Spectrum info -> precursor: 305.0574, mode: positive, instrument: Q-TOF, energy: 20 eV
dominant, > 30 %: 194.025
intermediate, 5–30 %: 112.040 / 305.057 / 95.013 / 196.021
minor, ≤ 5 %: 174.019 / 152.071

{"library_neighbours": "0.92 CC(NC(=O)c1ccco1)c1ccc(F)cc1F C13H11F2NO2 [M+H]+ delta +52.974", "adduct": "[M+H]+", "formula": "C12H11F3N2O2S", "smiles": "CCC(NC(=O)c1ccco1)c1nc(C(F)(F)F)cs1"}
